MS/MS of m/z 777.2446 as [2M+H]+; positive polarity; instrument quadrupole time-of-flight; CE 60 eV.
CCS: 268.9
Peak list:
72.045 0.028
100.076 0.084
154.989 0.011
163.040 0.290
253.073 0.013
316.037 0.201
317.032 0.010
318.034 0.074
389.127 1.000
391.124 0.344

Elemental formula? C20H21ClN2O4. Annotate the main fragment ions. 389.127 C20H22ClN2O4+, 316.037 C16H11ClNO4+, 163.040 C9H7O3+. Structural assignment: CCN(CC)C(=O)c1ccc(NC(=O)c2cccc3c2OCCO3)cc1Cl.
